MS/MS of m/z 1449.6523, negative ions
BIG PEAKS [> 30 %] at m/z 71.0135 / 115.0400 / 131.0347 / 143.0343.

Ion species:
[M-H]-
Determine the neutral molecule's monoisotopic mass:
1450.6616
Formula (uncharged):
C68H106O33
Formula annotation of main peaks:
143.0343 C6H7O4-; 131.0347 C5H7O4-; 115.0400 C5H7O3-; 71.0135 C3H3O2-
Best-matching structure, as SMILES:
CC=C(C)C(=O)OC1C(OC(C)=O)C23C(O)OC4(CCC5C6(C)CCC(OC7OC(C(=O)O)C(O)C(OC8OC(CO)C(O)C(O)C8OC8OC(C)C(O)C(O)C8OC8OCC(O)C(O)C8O)C7OC7OC(CO)C(O)C(O)C7O)C(C)(C)C6CCC5(C)C4(C)CC2OC(C)=O)C3CC1(C)C
Instrument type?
Orbitrap ID-X
Collision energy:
NCE 20/45/60 merged
